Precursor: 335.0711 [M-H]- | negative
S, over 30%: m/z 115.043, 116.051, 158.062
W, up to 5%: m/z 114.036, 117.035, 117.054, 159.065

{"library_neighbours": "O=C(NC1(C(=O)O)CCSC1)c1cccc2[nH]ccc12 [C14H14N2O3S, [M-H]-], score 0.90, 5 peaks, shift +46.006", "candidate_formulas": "C15H22ClFOS2 (-0.3 ppm), C15H16N2O5S (+1.1 ppm), C13H13ClF4N4 (+5.6 ppm), C8H16F3N4O5P (-7.9 ppm); 102 CHNOPSFCl formulas within 10 ppm", "formula": "C15H16N2O5S", "fragments": "158.062 C10H8NO-, 116.051 C8H6N-, 115.043 C8H5N-", "smiles": "C=CCN(CC(=O)O)S(=O)(=O)c1nc(C)oc1-c1ccccc1", "instrument": "Bruker timsTOF Pro 2", "collision_energy": "60 eV", "ccs": "172.8"}
